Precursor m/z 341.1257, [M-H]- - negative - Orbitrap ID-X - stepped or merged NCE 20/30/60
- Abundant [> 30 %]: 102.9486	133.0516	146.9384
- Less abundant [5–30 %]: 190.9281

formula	C17H18N4O4
fragments	133.0516 C6H5N4-
smiles	Nc1ncnc2c1ccn2C1OC(C(O)c2ccccc2)C(O)C1O
